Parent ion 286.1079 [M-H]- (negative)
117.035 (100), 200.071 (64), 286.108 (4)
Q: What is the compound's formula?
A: C16H17NO4
Q: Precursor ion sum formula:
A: C16H16NO4-
Q: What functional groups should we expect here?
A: carboxylic acid; amide; benzene ring; furan
Q: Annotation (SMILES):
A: CC(CN(C(=O)c1coc2ccccc12)C1CC1)C(=O)O
Q: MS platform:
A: Bruker timsTOF Pro 2
Q: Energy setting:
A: stepped 20/40/60 eV
Q: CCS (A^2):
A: 169.2
